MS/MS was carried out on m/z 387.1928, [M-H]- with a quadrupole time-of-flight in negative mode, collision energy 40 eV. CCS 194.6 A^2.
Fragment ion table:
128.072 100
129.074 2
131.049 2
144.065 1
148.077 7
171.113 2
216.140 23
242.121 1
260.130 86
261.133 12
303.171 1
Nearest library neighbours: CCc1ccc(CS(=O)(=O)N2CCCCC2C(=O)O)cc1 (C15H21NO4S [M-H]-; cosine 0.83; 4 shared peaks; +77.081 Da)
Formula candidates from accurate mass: C21H28N2O5 (+0.7 ppm), C12H33N6O4PS (-5.4 ppm), C19H25FN6O2 (-5.7 ppm), C18H29F5O3 (-9.3 ppm); 81 CHNOPSFCl formulas within 10 ppm
Deduce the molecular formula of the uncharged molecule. C21H28N2O5
Q: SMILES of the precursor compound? O=C(O)CC1CN(C(=O)C2CCN(C(=O)CCc3ccccc3)CC2)CCO1
Library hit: 2-{4-[1-(3-phenylpropanoyl)piperidine-4-carbonyl]morpholin-2-yl}acetic acid
